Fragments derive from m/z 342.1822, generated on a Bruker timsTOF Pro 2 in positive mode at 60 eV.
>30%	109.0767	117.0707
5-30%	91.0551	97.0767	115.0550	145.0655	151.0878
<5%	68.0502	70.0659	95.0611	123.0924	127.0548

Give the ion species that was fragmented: [M+H]+. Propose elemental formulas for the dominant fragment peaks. 145.0655 C10H9O+, 117.0707 C9H9+, 115.0550 C9H7+, 109.0767 C6H9N2+, 91.0551 C7H7+. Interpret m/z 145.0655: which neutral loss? C9H15N3O2. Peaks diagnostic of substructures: 91.0551 = benzyl/tropylium. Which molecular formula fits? C19H23N3O3. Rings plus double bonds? 10. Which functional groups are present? amide; benzene ring; pyrrolidine; pyrazole. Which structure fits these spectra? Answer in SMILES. Cc1n[nH]c(C)c1CCC(=O)N1CCCC1c1ccc2c(c1)OCO2. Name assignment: 1-[2-(1,3-dioxaindan-5-yl)pyrrolidin-1-yl]-3-(3,5-dimethyl-1H-pyrazol-4-yl)propan-1-one.
